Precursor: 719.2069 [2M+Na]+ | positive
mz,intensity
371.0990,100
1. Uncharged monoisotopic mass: 348.1086
2. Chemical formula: C18H15F3N2O2
3. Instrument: Bruker timsTOF Pro 2
4. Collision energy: 20 eV
5. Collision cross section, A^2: 246.2
